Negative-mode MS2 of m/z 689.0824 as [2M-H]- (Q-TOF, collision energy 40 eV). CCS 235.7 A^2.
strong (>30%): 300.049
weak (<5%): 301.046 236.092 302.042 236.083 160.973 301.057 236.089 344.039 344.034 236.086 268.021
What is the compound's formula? C12H15N3O5S2
Annotate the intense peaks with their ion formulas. 160.973 C5H5O2S2-
Which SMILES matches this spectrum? COCCn1cc(NS(=O)(=O)c2cc(C)c(C(=O)O)s2)cn1
